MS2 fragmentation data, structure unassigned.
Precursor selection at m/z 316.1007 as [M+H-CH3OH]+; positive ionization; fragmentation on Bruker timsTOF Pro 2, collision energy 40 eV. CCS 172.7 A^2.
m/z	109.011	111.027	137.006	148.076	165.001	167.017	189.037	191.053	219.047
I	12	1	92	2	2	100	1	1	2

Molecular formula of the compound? C18H21NO4S. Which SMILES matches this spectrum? COCc1ccc(C2CCCN2C(=O)c2cc3c(s2)CCOC3)o1. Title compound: 2-[5-(methoxymethyl)furan-2-yl]-1-{4H,6H,7H-thieno[3,2-c]pyran-2-carbonyl}pyrrolidine.
